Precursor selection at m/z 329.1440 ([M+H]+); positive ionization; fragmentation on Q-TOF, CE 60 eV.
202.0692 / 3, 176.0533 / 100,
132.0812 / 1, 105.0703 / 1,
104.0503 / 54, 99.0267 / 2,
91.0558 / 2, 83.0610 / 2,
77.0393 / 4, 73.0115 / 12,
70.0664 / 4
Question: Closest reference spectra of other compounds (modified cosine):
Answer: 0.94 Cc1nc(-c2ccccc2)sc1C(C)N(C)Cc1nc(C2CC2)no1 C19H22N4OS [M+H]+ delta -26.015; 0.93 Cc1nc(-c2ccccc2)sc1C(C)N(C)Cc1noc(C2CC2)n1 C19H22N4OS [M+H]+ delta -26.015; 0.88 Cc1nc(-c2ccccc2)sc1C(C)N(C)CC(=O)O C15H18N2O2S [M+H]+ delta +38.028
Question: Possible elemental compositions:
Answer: C17H20N4OS (+2.9 ppm), C11H23Cl2FN6 (+6.7 ppm), C10H21FN4O7 (-8.2 ppm); 48 CHNOPSFCl formulas within 10 ppm
Question: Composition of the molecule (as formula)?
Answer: C17H20N4OS
Question: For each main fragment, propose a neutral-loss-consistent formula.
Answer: 176.0533 C10H10NS+; 77.0393 C6H5+; 70.0664 C4H8N+
Question: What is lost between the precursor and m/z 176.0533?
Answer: C7H11N3O
Question: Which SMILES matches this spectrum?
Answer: N(C)(Cc1nc(C)no1)C(C)c1sc(-c2ccccc2)nc1C
